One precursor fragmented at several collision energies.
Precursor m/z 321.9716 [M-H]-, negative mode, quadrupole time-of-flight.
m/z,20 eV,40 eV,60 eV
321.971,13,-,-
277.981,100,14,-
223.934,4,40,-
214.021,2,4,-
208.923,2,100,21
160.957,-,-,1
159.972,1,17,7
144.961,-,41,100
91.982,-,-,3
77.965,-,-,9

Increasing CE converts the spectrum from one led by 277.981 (C10H10Cl2NO2S-) to one led by 144.961 (C4HO4S-).
Which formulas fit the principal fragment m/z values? 277.981 C10H10Cl2NO2S-, 223.934 C6H4Cl2NO2S-, 208.923 C6H3Cl2O2S-, 144.961 C4HO4S-. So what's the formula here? C11H11Cl2NO4S. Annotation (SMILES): O=C(O)C1CCN(S(=O)(=O)c2cc(Cl)cc(Cl)c2)C1.
